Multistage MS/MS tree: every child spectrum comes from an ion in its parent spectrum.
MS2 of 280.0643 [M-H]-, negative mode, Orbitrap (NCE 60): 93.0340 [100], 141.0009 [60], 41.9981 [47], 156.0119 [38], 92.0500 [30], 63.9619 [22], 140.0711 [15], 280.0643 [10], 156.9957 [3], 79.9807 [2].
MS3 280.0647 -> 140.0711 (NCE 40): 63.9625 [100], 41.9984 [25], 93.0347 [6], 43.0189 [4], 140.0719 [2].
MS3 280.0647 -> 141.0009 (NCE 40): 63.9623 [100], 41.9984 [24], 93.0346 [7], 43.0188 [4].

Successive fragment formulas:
C13H14NO4S- -(C6H4O2S)-> C7H10NO2-
C13H14NO4S- -(C7H9NO2)-> C6H5O2S-
1. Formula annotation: C13H15NO4S
2. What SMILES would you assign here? O=C(NS(=O)(=O)c1ccccc1)C1CC2CCC1O2
